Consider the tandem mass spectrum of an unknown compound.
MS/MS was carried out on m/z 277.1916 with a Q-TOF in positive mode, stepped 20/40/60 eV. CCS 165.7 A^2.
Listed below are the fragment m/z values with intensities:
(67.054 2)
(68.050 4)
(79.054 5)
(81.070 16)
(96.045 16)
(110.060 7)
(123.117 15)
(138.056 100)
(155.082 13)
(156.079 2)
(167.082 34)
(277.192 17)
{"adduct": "[M+H]+", "neutral_mass": "276.1838", "formula": "C16H24N2O2", "rdbe": "6", "groups": "amide", "smiles": "CCc1nc(C(=O)N2CC3(CCC3)C2C(C)C)c(C)o1"}
